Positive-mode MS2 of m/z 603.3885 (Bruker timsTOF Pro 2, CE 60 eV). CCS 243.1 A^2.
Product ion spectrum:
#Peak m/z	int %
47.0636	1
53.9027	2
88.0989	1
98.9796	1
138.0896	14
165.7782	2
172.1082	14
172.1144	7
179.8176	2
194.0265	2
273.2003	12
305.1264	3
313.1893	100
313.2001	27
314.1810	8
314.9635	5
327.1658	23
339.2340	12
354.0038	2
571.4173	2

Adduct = [2M+Na]+
Neutral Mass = 290.1994
Formula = C17H26N2O2
Fragments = 313.1893 C17H26N2NaO2+; 138.0896 C6H13NNaO+
Smiles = Cc1cccc(C(C)CNC(=O)NCC2CCC(O)C2)c1
